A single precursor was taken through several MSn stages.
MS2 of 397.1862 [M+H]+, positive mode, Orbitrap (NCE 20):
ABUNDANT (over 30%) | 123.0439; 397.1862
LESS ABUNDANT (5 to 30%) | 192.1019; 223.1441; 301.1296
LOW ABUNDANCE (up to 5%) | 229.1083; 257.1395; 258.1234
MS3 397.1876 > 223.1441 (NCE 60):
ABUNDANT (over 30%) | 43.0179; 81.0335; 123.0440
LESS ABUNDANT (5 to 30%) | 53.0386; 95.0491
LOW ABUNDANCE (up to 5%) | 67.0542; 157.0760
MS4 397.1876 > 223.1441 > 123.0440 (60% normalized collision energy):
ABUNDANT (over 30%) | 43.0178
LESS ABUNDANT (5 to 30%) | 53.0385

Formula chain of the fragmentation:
C21H25N4O4+ -(C9H6N2O2)-> C12H19N2O2+ -(C5H12N2)-> C7H7O2+
Which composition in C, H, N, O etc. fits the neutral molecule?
C21H24N4O4
Compound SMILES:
Cc1ccc(-c2cc(C(=O)N(C)C3CCN(C(=O)c4cc(C)oc4C)C3)[nH]n2)o1
